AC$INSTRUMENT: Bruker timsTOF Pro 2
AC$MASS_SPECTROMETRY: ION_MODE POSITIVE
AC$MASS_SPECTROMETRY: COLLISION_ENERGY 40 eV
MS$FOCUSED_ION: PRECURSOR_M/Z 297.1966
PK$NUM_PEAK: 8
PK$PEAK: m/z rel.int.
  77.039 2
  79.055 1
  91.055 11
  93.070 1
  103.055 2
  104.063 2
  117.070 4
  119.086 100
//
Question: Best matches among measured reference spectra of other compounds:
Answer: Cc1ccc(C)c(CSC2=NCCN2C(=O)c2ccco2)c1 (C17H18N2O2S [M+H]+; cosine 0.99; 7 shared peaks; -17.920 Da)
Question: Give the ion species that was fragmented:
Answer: [M+H]+
Question: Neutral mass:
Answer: 296.1889
Question: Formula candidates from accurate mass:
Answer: C19H24N2O (+1.6 ppm), C9H22F2N8O (+2.9 ppm), C16H28N2OS (-9.8 ppm); 16 CHNOPSFCl formulas within 10 ppm
Question: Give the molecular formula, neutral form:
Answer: C19H24N2O
Question: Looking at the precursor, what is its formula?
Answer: C19H25N2O+
Question: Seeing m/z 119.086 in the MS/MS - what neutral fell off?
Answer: C10H14N2O
Question: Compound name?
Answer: N-[4-(2-{[(2,6-dimethylphenyl)methyl]amino}ethyl)phenyl]acetamide
Question: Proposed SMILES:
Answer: CC(=O)Nc1ccc(CCNCc2c(C)cccc2C)cc1
